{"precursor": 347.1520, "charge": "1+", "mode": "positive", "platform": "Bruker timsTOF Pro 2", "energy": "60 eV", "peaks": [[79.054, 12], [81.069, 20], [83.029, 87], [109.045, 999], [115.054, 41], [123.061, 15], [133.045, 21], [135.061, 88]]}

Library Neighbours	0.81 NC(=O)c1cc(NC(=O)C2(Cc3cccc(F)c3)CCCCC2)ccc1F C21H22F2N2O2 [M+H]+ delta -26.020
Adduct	[M+H]+
Neutral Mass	346.1441
Candidate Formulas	C11H25Cl2FN6O (-1.1 ppm), C17H19FN4O3 (+1.7 ppm), C14H25F3O4S (+6.2 ppm), C16H27ClN2O2S (-10.0 ppm); 71 CHNOPSFCl formulas within 10 ppm
Formula	C17H19FN4O3
Fragments	135.061 C9H8F+, 115.054 C9H7+, 109.045 C7H6F+
Rdbe	10
Smiles	O=C(Cn1cc(C(=O)O)nn1)NC(c1ccccc1F)C1CCCC1
